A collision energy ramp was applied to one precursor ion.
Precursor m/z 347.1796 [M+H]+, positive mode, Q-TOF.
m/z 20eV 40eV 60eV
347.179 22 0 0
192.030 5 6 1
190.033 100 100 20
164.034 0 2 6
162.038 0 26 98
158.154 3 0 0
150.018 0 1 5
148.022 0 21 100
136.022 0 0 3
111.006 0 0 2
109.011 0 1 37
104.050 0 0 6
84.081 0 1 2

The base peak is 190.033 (C10H8NOS+) when the collision energy is low and 148.022 (C8H6NS+) when it is high.
For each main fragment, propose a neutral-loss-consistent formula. 190.033 C10H8NOS+; 162.038 C9H8NS+; 148.022 C8H6NS+
Which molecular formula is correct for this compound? C19H26N2O2S
What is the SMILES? CC(C)COC1CCN(C(=O)CCc2nc3ccccc3s2)CC1
What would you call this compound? 3-(1,3-benzothiazol-2-yl)-1-[4-(2-methylpropoxy)piperidin-1-yl]propan-1-one
